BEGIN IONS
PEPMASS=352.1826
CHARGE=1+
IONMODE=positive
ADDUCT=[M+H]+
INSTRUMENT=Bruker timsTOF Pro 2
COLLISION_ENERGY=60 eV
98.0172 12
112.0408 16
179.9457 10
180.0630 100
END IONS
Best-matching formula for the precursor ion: C18H24F2N3O2+
Based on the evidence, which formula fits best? C18H23F2N3O2
Functional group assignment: alcohol; secondary amine; benzene ring; pyrazole; aryl fluoride
Annotated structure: Cc1nn(-c2ccc(F)cc2F)c(C)c1CNCC1(O)CCOCC1
